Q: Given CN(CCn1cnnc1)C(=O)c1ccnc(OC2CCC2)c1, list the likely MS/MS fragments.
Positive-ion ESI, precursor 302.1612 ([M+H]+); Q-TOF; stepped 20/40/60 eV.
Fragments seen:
<pre>
(66.034 0.04) (C4H4N+)
(67.019 0.02) (C4H3O+)
(94.029 0.18) (C5H4NO+)
(122.024 0.28) (C6H4NO2+)
(179.082 1.00) (C9H11N2O2+)
</pre>
